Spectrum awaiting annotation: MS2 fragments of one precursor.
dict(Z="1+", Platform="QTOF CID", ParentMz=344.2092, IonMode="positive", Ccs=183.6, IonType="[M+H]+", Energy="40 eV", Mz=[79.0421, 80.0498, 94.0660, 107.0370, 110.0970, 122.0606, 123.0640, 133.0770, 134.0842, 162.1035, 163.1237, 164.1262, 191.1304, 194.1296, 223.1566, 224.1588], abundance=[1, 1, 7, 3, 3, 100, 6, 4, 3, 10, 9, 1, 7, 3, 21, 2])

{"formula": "C18H25N5O2", "smiles": "O(C)Cc1n[nH]c(C2CN(C(=O)c3cc[nH]c3CC)CC2C2CC2)n1"}
